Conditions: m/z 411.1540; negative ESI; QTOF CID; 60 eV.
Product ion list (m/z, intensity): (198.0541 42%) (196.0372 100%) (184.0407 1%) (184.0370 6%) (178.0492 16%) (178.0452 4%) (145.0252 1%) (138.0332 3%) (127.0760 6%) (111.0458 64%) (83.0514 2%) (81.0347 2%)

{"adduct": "[M-H]-", "formula": "C20H23F3N2O4", "smiles": "CCOC(=O)C1(CNC(=O)c2cc3cc(C(F)(F)F)ccc3n2C)CCCOC1", "name": "ethyl 3-({[1-methyl-5-(trifluoromethyl)-1H-indol-2-yl]formamido}methyl)oxane-3-carboxylate"}
